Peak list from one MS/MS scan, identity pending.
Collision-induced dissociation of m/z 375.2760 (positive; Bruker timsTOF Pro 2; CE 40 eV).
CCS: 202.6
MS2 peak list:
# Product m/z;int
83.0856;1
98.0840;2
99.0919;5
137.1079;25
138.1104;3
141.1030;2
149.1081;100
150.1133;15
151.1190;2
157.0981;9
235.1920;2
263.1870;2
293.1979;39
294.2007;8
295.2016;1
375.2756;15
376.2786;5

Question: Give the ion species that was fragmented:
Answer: [M+H]+
Question: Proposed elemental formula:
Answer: C21H34N4O2
Question: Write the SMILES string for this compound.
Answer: Cc1nc2n(c1CN1CCN(C(=O)COC3CCCCC3)CC1)CCCC2
